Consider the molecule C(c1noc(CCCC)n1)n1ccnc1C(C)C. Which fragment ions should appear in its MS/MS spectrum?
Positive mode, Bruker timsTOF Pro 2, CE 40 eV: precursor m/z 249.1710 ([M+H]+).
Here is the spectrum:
#ProductMz  Height  annotation
150.1030  999
177.0774  816  C8H9N4O+
109.0764  532  C6H9N2+
249.1715  438  C13H21N4O+
121.0763  434  C7H9N2+
166.0978  427
111.0920  376  C6H11N2+
95.0609  351  C5H7N2+
122.0838  312  C7H10N2+
81.0452  274  C4H5N2+
123.0912  271  C7H11N2+
96.0686  241  C5H8N2+
135.0763  234
108.0562  195
96.0563  176
207.1241  163  C10H15N4O+
CCS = 162.8
